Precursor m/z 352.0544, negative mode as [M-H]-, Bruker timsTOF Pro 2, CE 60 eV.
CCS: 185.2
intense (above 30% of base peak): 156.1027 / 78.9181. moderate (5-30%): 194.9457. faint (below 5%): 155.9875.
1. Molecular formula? C16H20BrNO3
2. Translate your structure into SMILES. C1CCC(CCC(=O)O)CN1C(=O)Cc1ccc(Br)cc1
